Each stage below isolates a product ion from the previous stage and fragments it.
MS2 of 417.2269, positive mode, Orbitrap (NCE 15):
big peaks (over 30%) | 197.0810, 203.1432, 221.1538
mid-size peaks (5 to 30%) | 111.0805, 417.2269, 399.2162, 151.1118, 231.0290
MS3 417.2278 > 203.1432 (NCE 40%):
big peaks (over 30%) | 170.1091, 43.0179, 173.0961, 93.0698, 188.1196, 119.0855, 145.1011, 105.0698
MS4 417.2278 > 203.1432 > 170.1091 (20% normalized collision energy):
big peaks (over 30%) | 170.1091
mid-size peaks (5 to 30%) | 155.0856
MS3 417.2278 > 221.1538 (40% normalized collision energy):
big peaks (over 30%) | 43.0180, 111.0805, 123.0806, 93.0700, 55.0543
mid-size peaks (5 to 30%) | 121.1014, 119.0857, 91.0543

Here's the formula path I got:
C24H33O6+ -(C10H14O5)-> C14H19O+ -(CH5O)-> C13H14+
C24H33O6+ -(C10H12O4)-> C14H21O2+
{"adduct": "[M+H-H2O]+", "formula": "C24H34O7", "np_class": "Polyketides; Linear polyketides; Open-chain polyketides", "smiles": "COc1c(C)c(C(C)(O)C(O)C(C)=CC(C)=CC2(C)OC(C)C3(C)OC23)oc(=O)c1C", "name": "Verrucosidinol", "reported_from": "Penicillium aurantiogriseum"}
